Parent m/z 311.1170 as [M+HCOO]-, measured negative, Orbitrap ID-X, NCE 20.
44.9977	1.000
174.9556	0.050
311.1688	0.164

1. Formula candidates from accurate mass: C11H22O5S (0.0 ppm), C14H19ClN2O (+0.8 ppm), C9H16F2N4O3 (-0.9 ppm), C10H20FN2O3P (-2.9 ppm), C12H15FN4O2 (+3.4 ppm); 7 CHNOPSFCl formulas within 5 ppm
2. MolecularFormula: C14H19ClN2O
3. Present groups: urea; benzene ring; aryl chloride
4. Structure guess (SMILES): O=C(NCCc1cccc(Cl)c1)NCC1CCC1
